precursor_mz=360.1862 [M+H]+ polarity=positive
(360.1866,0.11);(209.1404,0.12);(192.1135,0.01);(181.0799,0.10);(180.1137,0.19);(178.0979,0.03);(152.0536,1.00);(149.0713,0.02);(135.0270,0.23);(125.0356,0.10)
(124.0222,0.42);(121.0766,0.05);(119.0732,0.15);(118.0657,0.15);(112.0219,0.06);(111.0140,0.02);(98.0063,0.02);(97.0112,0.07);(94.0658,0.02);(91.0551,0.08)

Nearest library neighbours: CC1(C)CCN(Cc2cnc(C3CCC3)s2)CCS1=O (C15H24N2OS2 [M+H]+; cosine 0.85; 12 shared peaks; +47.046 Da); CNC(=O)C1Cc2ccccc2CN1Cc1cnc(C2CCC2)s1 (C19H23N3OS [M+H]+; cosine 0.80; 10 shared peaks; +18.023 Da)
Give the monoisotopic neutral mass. 359.1780
Formula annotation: C18H25N5OS
Looking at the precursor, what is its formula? C18H26N5OS+
Candidate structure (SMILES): CN1C(=O)CC(CNCc2cnc(C3CCC3)s2)C1c1cnn(C)c1
Instrument: Bruker timsTOF Pro 2
Collision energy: 20/40/60 eV combined
Collision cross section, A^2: 185.3
